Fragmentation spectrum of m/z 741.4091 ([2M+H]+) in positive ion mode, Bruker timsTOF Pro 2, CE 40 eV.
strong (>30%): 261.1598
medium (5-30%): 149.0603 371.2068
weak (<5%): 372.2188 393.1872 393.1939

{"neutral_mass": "370.2005", "formula": "C20H26N4O3", "fragments": "371.2068 C20H27N4O3+, 261.1598 C15H21N2O2+, 149.0603 C9H9O2+", "smiles": "CCOc1ccccc1C(=O)N1CCN(C(C)c2nc(C3CC3)no2)CC1"}
